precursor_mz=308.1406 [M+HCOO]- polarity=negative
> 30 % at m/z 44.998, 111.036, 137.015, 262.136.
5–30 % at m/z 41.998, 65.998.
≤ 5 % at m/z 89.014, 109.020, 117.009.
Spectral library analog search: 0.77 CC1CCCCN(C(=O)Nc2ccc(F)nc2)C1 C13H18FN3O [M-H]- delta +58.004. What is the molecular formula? C14H18FN3O. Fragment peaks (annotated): 262.136 C14H17FN3O-, 137.015 C6H2FN2O-, 111.036 C5H4FN2-, 89.014 C5HN2-, 65.998 C3NO-, 41.998 CNO-. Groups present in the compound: urea, pyridine, piperidine, aryl fluoride. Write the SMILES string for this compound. O=C(Nc1ccc(F)nc1)N1CC2CCCC(C2)C1. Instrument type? Orbitrap ID-X. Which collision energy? NCE 60.
